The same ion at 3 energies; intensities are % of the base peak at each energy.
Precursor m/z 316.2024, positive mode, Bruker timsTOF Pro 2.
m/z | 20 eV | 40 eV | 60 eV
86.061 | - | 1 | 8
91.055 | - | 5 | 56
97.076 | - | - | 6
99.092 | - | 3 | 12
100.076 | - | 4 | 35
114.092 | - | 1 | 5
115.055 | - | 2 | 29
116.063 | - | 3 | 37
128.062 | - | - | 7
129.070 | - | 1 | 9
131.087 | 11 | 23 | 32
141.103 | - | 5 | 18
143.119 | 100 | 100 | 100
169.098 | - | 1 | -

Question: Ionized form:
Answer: [M+H]+
Question: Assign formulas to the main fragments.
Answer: 143.119 C7H15N2O+; 141.103 C7H13N2O+; 131.087 C10H11+; 116.063 C9H8+; 115.055 C9H7+; 100.076 C5H10NO+; 99.092 C5H11N2+; 91.055 C7H7+
Question: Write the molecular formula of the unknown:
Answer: C18H25N3O2
Question: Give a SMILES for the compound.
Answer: N(Cc1ccc(C2CC2)cc1)C(=O)N1CCN2CCOCC2C1
